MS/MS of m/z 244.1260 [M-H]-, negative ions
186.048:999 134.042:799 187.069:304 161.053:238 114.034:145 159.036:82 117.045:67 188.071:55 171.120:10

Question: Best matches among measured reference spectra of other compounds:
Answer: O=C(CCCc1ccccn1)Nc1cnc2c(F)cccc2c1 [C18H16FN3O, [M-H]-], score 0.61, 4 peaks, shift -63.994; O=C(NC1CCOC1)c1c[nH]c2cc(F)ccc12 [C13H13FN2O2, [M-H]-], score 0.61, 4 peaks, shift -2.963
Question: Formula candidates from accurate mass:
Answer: C14H16FN3 (+1.8 ppm), C11H17F2N3O (-2.8 ppm), C13H21ClFN (-5.6 ppm); 5 CHNOPSFCl formulas within 10 ppm
Question: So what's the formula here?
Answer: C14H16FN3
Question: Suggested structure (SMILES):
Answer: Fc1cccc(-c2c[nH]c(C3CCCCN3)n2)c1
Question: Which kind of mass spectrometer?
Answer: Bruker timsTOF Pro 2
Question: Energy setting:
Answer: 60 eV
Question: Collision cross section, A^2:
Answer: 171.6
